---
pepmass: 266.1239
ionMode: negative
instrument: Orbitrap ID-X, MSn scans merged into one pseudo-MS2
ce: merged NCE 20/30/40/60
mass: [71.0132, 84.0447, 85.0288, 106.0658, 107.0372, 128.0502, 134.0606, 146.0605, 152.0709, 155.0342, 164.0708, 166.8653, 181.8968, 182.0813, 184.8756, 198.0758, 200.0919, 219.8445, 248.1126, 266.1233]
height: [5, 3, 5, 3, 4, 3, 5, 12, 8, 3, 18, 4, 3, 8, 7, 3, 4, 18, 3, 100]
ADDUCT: [M-H]-
CANDIDATE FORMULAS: C11H20ClF2N3 (-0.8 ppm), C9H16F3N5O (+1.8 ppm), C10H21NO7 (-2.3 ppm), C11H22FNO3S (+2.7 ppm); 5 CHNOPSFCl formulas within 5 ppm
FORMULA: C10H21NO7
CLASS: Organooxygen compounds / Alcohols and polyols
GROUPS: alcohol, secondary amine
SMILES: OCC(CO)NC1CC(O)(CO)C(O)C(O)C1O
NAME: voglibose
